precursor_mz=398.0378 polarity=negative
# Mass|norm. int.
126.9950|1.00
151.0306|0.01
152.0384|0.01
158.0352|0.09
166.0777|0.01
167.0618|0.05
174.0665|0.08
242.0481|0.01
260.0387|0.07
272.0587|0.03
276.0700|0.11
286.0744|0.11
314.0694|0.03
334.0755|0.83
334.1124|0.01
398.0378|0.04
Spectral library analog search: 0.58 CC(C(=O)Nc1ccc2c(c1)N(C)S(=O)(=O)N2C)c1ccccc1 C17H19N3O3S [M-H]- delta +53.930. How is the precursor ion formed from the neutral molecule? [M-H]-. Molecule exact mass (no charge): 399.0456. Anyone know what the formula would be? C16H15ClFN3O4S. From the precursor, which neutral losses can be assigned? O2S (sulfur dioxide) to 334.0755. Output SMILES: CN1c2cc(F)c(NC(=O)COc3ccc(Cl)cc3)cc2N(C)S1(=O)=O. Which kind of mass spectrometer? Orbitrap ID-X. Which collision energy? stepped or merged NCE 15/20/60.
